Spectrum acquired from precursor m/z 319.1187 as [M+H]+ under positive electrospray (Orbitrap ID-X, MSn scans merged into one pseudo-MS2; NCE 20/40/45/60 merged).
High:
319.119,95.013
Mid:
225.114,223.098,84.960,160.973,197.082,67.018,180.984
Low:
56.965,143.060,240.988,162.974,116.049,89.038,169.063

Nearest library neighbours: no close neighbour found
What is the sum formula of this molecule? C18H14N4O2
Fragment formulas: 225.114 C13H13N4+; 223.098 C13H11N4+; 95.013 C5H3O2+
Annotation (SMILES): c1cocc1C(=O)N1CCCn2cc(-c3cccc(C#N)c3)nc21
Putative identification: 3-[8-(FURAN-3-CARBONYL)-5H,6H,7H,8H-IMIDAZO[1,2-A]PYRIMIDIN-2-YL]BENZONITRILE
